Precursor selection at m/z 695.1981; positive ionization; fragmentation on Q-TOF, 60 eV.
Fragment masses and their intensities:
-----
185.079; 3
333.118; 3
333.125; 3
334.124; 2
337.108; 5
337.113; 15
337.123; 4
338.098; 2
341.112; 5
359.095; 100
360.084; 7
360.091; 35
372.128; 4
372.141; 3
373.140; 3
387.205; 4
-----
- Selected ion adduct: [2M+Na]+
- What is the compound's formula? C15H17FN4O2S
- What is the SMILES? Cc1cccc(F)c1S(=O)(=O)N1CCCC1c1ccc(N)nn1
